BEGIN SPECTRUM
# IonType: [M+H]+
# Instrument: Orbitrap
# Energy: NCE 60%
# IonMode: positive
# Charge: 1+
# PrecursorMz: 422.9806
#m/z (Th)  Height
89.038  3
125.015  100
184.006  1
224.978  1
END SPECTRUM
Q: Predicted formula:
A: C16H11ClN4O2S3
Q: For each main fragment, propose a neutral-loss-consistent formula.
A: 125.015 C7H6Cl+, 89.038 C7H5+
Q: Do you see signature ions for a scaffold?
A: 125.015 = chlorobenzyl
Q: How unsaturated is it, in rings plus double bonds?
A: 13
Q: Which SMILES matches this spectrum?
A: O=S1(=O)N=C(Nc2nnc(SCc3ccccc3Cl)s2)c2ccccc21
